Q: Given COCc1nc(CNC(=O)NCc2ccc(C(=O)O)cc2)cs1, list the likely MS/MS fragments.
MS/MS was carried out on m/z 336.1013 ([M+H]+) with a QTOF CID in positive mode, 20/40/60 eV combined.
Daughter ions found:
(83.061,22) (107.050,51) (127.033,63) (135.045,72) (142.033,999) (153.012,135) (159.059,483) (185.039,93)
CCS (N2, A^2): 178.2
